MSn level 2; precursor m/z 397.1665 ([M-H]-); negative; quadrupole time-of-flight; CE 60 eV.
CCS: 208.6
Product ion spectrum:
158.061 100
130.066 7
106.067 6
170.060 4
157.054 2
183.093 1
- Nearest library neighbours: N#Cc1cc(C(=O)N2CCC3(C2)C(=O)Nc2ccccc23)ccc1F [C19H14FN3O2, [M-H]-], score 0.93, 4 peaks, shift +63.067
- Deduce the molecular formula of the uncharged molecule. C24H22N4O2
- Main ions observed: 170.060 C11H8NO-, 158.061 C10H8NO-, 130.066 C9H8N-, 106.067 C7H8N-
- Suggested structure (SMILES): CN(c1ccccc1)c1ccc(C(=O)N2CCC3(C2)C(=O)Nc2ccccc23)cn1
